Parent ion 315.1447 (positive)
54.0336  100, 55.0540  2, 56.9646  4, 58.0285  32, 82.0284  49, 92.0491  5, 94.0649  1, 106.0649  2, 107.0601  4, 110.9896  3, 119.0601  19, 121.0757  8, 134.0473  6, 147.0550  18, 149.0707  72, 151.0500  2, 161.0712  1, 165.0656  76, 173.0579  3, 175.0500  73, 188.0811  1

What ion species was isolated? [M+H]+
Formulas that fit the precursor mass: C16H18N4O3 (-1.5 ppm), C10H19N8O2P (+1.8 ppm), C9H18N10OS (-3.7 ppm); 22 CHNOPSFCl formulas within 5 ppm
Give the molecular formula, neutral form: C16H18N4O3
What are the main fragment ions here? 175.0500 C9H7N2O2+, 165.0656 C8H9N2O2+, 149.0707 C8H9N2O+, 147.0550 C8H7N2O+, 119.0601 C7H7N2+, 82.0284 C4H4NO+, 58.0285 C2H4NO+, 54.0336 C3H4N+
Which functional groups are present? amide; benzene ring; imidazole
Structure, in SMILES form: CCc1nocc1CN(C)C(=O)c1ccc2[nH]c(=O)n(C)c2c1
What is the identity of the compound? N-[(3-ethyl-1,2-oxazol-4-yl)methyl]-N,3-dimethyl-2-oxo-2,3-dihydro-1H-1,3-benzodiazole-5-carboxamide
MS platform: Orbitrap ID-X
Which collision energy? NCE 60
